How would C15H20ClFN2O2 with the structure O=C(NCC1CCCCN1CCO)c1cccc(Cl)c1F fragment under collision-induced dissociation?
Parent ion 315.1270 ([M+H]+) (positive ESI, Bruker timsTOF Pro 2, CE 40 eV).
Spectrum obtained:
{74.060: 26% C3H8NO+; 77.038: 6% C6H5+; 79.054: 35% C6H7+; 81.070: 77% C6H9+; 88.076: 18% C4H10NO+; 98.097: 10% C6H12N+; 100.076: 14% C5H10NO+; 124.112: 11% C8H14N+; 128.107: 30% C7H14NO+; 128.991: 4% C6H3ClF+; 142.123: 76% C8H16NO+; 156.986: 100% C7H3ClFO+; 174.012: 5% C7H6ClFNO+; 297.117: 4% C15H19ClFN2O+; 315.128: 11% C15H21ClFN2O2+}
Ion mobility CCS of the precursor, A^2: 171.4
